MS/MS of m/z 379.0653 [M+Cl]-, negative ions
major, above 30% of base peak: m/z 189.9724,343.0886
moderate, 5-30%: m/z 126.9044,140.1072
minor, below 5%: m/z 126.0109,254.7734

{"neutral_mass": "344.0961", "formula": "C15H21ClN2O3S", "groups": "amide, sulfonamide, benzene ring, piperidine, aryl chloride", "smiles": "S(=O)(=O)(NCCC(=O)N1CCC(C)CC1)c1ccc(Cl)cc1", "instrument": "Orbitrap ID-X", "collision_energy": "stepped or merged NCE 15/20/60"}
